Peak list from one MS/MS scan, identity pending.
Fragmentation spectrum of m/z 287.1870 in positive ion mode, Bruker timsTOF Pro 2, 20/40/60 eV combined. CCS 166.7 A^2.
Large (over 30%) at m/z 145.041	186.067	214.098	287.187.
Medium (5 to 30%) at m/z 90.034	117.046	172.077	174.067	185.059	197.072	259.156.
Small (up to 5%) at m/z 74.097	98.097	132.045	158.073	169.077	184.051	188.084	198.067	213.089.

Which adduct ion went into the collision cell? [M+H]+
MONOISOTOPIC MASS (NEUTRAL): 286.1794
What's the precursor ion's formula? C16H23N4O+
Annotated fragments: 214.098 C12H12N3O+; 186.067 C10H8N3O+; 145.041 C8H5N2O+
What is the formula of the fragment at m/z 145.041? C8H5N2O+
Which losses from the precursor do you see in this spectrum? C4H11N (diethylamine) to 214.098
Which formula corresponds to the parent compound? C16H22N4O
Unsaturation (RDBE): 8
Structural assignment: CCN(CC)C1CCN(c2nc3ccccc3c(=O)[nH]2)C1
Identified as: 2-[3-(diethylamino)pyrrolidin-1-yl]-3,4-dihydroquinazolin-4-one
